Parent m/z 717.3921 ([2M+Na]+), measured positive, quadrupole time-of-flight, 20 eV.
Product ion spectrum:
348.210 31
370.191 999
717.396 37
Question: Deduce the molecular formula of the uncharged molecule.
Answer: C19H26FN3O2
Question: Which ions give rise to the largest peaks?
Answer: 370.191 C19H26FN3NaO2+
